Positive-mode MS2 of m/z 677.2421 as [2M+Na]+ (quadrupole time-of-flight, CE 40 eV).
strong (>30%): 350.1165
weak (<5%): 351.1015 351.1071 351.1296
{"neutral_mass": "327.1271", "formula": "C19H18FNO3"}
